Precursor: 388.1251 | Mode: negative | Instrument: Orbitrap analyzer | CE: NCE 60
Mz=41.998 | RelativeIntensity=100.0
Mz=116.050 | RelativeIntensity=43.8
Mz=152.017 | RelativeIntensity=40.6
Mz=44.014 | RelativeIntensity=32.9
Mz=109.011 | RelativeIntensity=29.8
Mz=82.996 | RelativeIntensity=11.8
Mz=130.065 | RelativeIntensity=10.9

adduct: [M-H]-
neutral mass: 389.1322
candidate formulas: C18H20FN5O2S (+0.5 ppm), C14H25F2NO7S (+1.0 ppm), C14H29Cl2N3O3S (+4.4 ppm); 54 CHNOPSFCl formulas within 5 ppm
formula: C18H20FN5O2S
fragments: 152.017 C7H6NOS-, 109.011 C6H5S-, 82.996 C4H3S-, 44.014 CH2NO-, 41.998 CNO-
smiles: C(CCO)(NC(=O)Nc1nnn(Cc2ccccc2F)c1C)c1cccs1
